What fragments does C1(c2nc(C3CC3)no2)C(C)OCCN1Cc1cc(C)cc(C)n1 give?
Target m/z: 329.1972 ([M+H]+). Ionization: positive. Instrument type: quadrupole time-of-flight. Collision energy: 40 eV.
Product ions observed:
84.045: 0.071 C4H6NO+ / 98.061: 0.103 C5H8NO+ / 99.069: 0.590 / 120.082: 0.065 C8H10N+ / 121.089: 1.000 C8H11N+ / 122.097: 0.598 C8H12N+ / 148.113: 0.079 C10H14N+ / 160.114: 0.055 C11H14N+ / 162.129: 0.044 / 191.119: 0.150 C11H15N2O+ / 201.140: 0.045 C13H17N2+ / 219.150: 0.563 C13H19N2O+
CCS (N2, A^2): 175.5
